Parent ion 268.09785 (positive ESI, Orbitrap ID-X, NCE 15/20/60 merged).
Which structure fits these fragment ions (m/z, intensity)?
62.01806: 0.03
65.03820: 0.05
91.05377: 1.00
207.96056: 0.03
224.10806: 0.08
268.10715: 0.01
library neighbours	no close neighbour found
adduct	[M+H]+
neutral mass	267.0907
formula	C13H14FNO4
fragments	224.10806 C12H15FNO2+; 91.05377 C7H7+
groups	carboxylic acid; carbamate; benzene ring; pyrrolidine
smiles	O=C(O)C1CC(F)CN1C(=O)OCc1ccccc1
